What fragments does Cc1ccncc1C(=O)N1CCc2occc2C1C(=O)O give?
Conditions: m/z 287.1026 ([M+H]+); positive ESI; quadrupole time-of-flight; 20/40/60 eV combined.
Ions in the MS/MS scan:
<peaks>
> [92.0502,41] [C6H6N+]
> [120.0452,82] [C7H6NO+]
> [122.0607,8] [C7H8NO+]
> [149.0717,29] [C8H9N2O+]
> [243.1140,13] [C14H15N2O2+]
> [287.1042,100] [C15H15N2O4+]
</peaks>
Collision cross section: 166.0
